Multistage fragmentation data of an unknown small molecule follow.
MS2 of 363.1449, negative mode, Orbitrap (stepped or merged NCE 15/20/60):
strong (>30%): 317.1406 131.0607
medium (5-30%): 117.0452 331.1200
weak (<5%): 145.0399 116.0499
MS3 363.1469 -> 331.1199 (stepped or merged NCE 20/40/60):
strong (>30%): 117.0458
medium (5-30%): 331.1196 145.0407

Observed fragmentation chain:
C20H19N4O3- -(CH4O)-> C19H15N4O2-
Q: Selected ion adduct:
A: [M+HCOO]-
Q: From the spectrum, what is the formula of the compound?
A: C19H18N4O
Q: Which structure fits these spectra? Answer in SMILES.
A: C(CNC(=O)Nc1c[nH]c2ccccc12)n1ccc2ccccc21
